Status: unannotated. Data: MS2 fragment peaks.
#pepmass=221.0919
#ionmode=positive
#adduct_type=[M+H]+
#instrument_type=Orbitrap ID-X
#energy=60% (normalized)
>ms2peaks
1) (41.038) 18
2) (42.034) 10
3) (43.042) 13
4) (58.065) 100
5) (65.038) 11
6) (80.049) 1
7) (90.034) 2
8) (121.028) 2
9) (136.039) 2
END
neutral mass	220.0848
precursor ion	C11H13N2O3+
fragments	58.065 C3H8N+; 43.042 C2H5N+; 42.034 C2H4N+; 41.038 C3H5+
formula	C11H12N2O3
rdbe	7
smiles	O=C(Nc1cccc(C(=O)O)c1)NC1CC1
name	3-[(cyclopropylcarbamoyl)amino]benzoic acid
